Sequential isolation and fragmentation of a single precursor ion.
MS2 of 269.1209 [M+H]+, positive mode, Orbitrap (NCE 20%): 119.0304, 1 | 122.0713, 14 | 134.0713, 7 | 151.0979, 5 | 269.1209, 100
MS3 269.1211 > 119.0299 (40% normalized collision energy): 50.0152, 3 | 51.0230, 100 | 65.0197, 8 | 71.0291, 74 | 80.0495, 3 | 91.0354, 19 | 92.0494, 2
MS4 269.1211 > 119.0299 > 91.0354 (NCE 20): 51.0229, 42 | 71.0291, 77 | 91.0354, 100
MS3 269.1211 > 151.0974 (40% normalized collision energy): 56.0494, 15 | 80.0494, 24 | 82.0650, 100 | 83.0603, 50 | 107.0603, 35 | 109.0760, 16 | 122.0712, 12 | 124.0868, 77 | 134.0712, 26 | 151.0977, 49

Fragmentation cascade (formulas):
C12H15F2N4O+ -(C7H10N4)-> C5H5F2O+ -(CO)-> C4H5F2+
C12H15F2N4O+ -(C5H4F2O)-> C7H11N4+
FORMULA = C12H14F2N4O
SMILES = Nc1ncc2c(n1)CCN(C(=O)C1CC1C(F)F)C2
